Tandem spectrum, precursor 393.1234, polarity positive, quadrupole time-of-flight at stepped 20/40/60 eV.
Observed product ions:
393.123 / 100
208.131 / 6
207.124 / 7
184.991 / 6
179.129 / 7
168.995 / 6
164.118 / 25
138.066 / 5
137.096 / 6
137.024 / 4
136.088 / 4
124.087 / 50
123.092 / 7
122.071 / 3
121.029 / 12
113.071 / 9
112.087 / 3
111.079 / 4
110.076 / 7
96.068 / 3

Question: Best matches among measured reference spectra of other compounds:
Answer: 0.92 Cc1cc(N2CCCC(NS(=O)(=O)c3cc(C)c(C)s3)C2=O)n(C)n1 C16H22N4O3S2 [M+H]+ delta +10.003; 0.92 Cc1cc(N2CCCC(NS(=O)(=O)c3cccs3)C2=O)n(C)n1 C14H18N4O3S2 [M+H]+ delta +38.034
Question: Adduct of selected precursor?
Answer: [M+H]+
Question: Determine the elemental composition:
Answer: C17H20N4O5S
Question: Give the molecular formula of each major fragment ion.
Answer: 207.124 C10H15N4O+, 179.129 C9H15N4+, 168.995 C7H5O3S+, 164.118 C9H14N3+, 124.087 C6H10N3+, 123.092 C7H11N2+, 121.029 C7H5O2+, 113.071 C5H9N2O+
Question: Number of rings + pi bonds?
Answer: 10
Question: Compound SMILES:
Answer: Cc1cc(N2CCCC(NS(=O)(=O)c3ccc4c(c3)OCO4)C2=O)n(C)n1
